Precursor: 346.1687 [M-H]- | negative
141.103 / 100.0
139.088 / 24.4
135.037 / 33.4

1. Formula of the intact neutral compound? C17H22FN5O2
2. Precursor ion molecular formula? C17H21FN5O2-
3. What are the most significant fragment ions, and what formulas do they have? 141.103 C7H13N2O-; 139.088 C7H11N2O-; 135.037 C7H4FN2-
4. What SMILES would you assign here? CC(=O)NC1CCCN(C(=O)NCCNc2cccc(F)c2C#N)C1
5. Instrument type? Bruker timsTOF Pro 2
6. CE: 40 eV
7. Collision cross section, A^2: 179.6
